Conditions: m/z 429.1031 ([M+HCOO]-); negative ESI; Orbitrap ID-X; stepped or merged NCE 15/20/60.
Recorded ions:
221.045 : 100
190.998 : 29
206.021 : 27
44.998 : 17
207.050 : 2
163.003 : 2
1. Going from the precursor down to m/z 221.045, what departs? C7H12O7
2. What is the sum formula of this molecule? C17H20O10
3. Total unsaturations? 8
4. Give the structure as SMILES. COc1cc2ccc(=O)oc2c(OC)c1OC1OC(CO)C(O)C(O)C1O
5. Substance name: Calycanthoside
